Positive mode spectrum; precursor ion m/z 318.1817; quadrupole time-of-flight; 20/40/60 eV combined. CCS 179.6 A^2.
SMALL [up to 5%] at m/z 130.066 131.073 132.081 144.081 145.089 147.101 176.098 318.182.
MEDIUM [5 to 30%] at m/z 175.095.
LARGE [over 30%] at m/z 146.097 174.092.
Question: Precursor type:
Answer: [M+H]+
Question: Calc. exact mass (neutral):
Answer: 317.1739
Question: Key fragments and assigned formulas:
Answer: 174.092 C11H12NO+; 146.097 C10H12N+; 130.066 C9H8N+
Question: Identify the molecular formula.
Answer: C17H23N3O3
Question: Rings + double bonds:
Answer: 8
Question: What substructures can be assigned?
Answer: amide; lactam; alcohol; tertiary amine; benzene ring; piperidine
Question: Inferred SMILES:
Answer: CN1C(=O)CCc2cc(CN3CCCC(O)(C(N)=O)C3)ccc21
